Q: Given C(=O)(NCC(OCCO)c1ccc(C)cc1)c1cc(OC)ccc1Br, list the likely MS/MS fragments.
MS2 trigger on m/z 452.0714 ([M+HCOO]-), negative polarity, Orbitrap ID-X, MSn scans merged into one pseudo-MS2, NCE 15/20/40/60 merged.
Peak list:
intense [30-100%]:
44.9977 406.0659
moderate [5-30%]:
78.9184 227.9658 41.9983
